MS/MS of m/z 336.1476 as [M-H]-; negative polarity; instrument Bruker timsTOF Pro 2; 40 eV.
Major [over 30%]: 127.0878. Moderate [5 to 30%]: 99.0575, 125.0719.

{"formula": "C17H24ClN3O2", "fragments": "127.0878 C6H11N2O-; 125.0719 C6H9N2O-; 99.0575 C4H7N2O-", "smiles": "CNC(=O)C1CCCN1C(=O)NCC(C)(C)c1cccc(Cl)c1"}
